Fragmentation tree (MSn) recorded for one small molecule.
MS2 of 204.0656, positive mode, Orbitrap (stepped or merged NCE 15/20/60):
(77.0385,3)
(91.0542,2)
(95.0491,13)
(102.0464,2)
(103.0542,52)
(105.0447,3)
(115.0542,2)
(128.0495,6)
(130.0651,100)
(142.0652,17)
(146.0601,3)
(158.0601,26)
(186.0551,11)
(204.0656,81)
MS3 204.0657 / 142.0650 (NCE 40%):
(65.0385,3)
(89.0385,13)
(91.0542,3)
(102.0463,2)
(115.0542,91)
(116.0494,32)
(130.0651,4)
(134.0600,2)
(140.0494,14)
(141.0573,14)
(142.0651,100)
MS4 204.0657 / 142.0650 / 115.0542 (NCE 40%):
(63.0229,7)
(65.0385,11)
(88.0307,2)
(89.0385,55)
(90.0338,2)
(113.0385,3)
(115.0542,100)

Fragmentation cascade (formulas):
C11H10NO3+, minus CH2O3 gives C10H8N+, minus CHN gives C9H7+
adduct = [M+H]+
formula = C11H9NO3
smiles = Cc1cccc2c(=O)c(C(=O)O)c[nH]c12
